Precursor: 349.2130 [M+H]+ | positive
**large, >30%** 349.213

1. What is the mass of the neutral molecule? 348.2062
2. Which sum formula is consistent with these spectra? C20H24N6
3. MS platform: Orbitrap ID-X
4. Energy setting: 20% (normalized)
